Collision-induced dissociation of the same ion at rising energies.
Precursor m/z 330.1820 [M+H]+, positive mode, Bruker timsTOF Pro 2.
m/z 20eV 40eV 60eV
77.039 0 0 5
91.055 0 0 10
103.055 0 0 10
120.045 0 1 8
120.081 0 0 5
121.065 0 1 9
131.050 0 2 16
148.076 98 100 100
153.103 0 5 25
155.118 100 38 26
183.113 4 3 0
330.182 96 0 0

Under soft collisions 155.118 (C8H15N2O+) leads; under hard collisions 148.076 (C9H10NO+) leads.
fragments: 155.118 C8H15N2O+, 153.103 C8H13N2O+, 148.076 C9H10NO+, 131.050 C9H7O+, 103.055 C8H7+
formula: C18H23N3O3
smiles: O=C(C1NCCOc2ccccc21)N1CCC2(CCNC2=O)CC1
